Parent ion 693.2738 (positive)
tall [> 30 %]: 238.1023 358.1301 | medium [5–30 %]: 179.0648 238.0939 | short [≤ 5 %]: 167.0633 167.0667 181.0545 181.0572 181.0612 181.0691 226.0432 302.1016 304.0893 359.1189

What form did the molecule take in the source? [2M+Na]+
Deduce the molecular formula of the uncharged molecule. C15H21N5O2S
Which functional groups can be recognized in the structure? amide, tertiary amine, pyrrolidine, thiazole
Proposed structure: CCc1nc(CN2CCC(NC(C)=O)(c3nc(C)cs3)C2)no1
MS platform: Bruker timsTOF Pro 2
CE: 40 eV
Collision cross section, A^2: 262.0
